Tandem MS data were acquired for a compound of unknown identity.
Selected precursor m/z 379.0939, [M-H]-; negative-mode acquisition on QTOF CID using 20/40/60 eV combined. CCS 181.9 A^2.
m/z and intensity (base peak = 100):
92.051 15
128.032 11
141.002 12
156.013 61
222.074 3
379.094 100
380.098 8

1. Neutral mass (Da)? 380.1006
2. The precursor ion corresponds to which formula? C18H17F2N2O3S-
3. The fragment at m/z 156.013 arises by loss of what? C12H11F2NO
4. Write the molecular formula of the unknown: C18H18F2N2O3S
5. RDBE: 10
6. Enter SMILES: O=C(Nc1ccc(F)c(F)c1)C1CCN(S(=O)(=O)c2ccccc2)CC1
7. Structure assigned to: 1-(benzenesulfonyl)-N-(3,4-difluorophenyl)piperidine-4-carboxamide
